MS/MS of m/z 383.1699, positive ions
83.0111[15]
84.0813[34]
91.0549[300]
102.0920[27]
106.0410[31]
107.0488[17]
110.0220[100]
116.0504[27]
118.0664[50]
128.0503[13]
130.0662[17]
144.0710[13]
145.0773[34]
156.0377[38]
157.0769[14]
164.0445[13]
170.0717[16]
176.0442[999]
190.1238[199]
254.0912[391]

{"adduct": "[M+H]+", "candidate_formulas": "C18H21F3N4O2 (+2.5 ppm), C17H29ClF2N2OS (-8.1 ppm), C16H29ClFN2O3P (+9.9 ppm); 97 CHNOPSFCl formulas within 10 ppm", "formula": "C18H21F3N4O2", "precursor_ion": "C18H22F3N4O2+", "smiles": "O=C(Nc1cnn(CC(F)(F)F)c1)C(c1ccccc1)N1CCC(O)CC1", "instrument": "Bruker timsTOF Pro 2", "collision_energy": "60 eV", "ccs": "182.4"}
